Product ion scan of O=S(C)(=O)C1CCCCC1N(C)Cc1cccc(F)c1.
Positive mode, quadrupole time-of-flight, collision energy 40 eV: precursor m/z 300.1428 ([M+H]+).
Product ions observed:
MINOR, below 5%: [112.1131 [C7H14N+] 110.0977 [C7H12N+] 81.0713 [C6H9+]]
INTERMEDIATE, 5-30%: [190.0905 [C8H16NO2S+] 83.0307]
DOMINANT, above 30% of base peak: [109.0458 [C7H6F+]]
CCS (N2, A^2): 164.3
